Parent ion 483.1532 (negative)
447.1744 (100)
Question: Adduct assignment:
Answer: [M+Cl]-
Question: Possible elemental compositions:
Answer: C18H32F3O7P (+0.1 ppm), C21H23F3N6O2 (+0.8 ppm), C20H30F2N2O5S (-1.2 ppm); 102 CHNOPSFCl formulas within 5 ppm
Question: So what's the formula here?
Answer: C21H23F3N6O2
Question: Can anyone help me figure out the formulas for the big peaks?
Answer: 447.1744 C21H22F3N6O2-
Question: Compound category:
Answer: Organoheterocyclic compounds > Imidazopyrimidines > Purines and purine derivatives
Question: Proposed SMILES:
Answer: OC1CCC(Nc2ncc3nc(Nc4c(F)cc(F)cc4F)n(C4CCOC4)c3n2)CC1
Question: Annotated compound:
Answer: Tanzisertib
Question: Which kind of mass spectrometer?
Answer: Orbitrap ID-X
Question: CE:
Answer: 15% (normalized)
